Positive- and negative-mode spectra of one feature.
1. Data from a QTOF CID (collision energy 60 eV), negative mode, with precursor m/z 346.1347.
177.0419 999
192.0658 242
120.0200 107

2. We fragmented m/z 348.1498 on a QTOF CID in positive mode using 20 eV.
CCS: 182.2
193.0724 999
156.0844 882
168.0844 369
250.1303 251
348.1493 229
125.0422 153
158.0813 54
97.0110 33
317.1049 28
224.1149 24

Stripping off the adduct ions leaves 347.1420 from 346.1347 as [M-H]-, 347.1425 from 348.1498 as [M+H]+.
1. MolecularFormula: C16H21N5O2S
2. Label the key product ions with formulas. from the [M-H]- precursor, 192.0658 C8H8N4O2-, 177.0419 C7H5N4O2-
3. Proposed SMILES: CC(Cc1ccsc1)N(C)Cc1nc2c(=O)n(C)c(=O)n(C)c2[nH]1
